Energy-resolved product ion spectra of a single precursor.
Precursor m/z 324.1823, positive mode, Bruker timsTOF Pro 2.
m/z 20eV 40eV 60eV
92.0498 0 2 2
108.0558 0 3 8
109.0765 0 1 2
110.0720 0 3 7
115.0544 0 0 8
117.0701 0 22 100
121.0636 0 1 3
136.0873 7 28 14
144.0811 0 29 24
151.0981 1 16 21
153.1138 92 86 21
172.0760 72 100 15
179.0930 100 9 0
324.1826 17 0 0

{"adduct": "[M+H]+", "fragments": "179.0930 C8H11N4O+, 172.0760 C11H10NO+, 153.1138 C7H13N4+, 151.0981 C7H11N4+, 144.0811 C10H10N+, 136.0873 C7H10N3+", "formula": "C18H21N5O", "smiles": "C1CC(c2nnc[nH]2)CCN1C(=O)c1cc2c(C)c(C)ccc2[nH]1", "name": "4,5-dimethyl-2-[4-(4H-1,2,4-triazol-3-yl)piperidine-1-carbonyl]-1H-indole"}
